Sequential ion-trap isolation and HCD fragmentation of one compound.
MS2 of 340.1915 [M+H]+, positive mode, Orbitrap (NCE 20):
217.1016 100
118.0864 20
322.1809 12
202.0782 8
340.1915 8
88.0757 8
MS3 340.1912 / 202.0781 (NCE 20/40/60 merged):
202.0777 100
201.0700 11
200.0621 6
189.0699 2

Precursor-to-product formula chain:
C21H26NO3+, minus C5H16NO3 gives C16H10+
- Formula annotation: C21H25NO3
- Deduced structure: OCCN(CC#CCC(O)(c1ccccc1)c1ccccc1)CCO
